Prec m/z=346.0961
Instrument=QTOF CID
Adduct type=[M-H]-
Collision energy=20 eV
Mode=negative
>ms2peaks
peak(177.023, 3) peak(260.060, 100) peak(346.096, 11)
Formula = C17H18ClN3O3
Precursor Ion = C17H17ClN3O3-
Fragments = 260.060 C13H11ClN3O-
Rdbe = 10
Smiles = C1CC1N(CC(C)C(=O)O)C(=O)c1cc(-c2ccccc2Cl)[nH]n1
